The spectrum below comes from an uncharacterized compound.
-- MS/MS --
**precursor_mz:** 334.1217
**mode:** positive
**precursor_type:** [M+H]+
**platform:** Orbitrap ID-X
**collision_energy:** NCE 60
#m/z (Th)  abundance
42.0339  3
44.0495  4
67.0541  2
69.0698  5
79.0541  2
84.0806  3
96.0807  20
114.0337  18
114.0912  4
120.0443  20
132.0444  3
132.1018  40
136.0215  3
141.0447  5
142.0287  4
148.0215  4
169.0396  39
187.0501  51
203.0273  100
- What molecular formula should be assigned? C16H19N3O3S
- Suggested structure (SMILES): O=C(c1ncsc1Nc1ccccc1)N1CC(CO)C(CO)C1
- Proper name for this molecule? rac-[(3R,4R)-4-(hydroxymethyl)-1-[5-(phenylamino)-1,3-thiazole-4-carbonyl]pyrrolidin-3-yl]methanol
